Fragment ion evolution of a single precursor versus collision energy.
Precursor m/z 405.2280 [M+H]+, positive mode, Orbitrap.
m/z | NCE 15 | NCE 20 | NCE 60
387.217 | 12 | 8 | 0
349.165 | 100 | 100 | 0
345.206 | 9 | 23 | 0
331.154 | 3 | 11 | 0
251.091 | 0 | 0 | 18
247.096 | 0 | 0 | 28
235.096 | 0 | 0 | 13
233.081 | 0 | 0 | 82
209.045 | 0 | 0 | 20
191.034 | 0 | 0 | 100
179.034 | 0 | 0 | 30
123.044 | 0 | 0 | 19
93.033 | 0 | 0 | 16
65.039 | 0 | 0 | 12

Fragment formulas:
387.217 C23H31O5+; 349.165 C19H25O6+; 345.206 C21H29O4+; 331.154 C19H23O5+; 251.091 C13H15O5+; 247.096 C14H15O4+; 235.096 C13H15O4+; 233.081 C13H13O4+
Neutral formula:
C23H32O6
What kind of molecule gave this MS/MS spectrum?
1-benzopyrans
Canonical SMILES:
CCCC(CC(=O)O)c1c(OC)c(CC=C(C)C)c(O)c2c1OC(C)C(C)C2=O
